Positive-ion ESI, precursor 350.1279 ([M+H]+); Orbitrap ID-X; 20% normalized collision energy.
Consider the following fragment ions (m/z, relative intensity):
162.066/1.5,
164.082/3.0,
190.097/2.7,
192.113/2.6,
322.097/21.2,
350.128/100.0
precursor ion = C15H20N5O3S+
formula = C15H19N5O3S
groups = sulfonamide, pyridine, pyrrolidine
smiles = CCOc1nccnc1N1CCC(NS(=O)(=O)c2cccnc2)C1
name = N-[1-(3-ETHOXYPYRAZIN-2-YL)PYRROLIDIN-3-YL]PYRIDINE-3-SULFONAMIDE
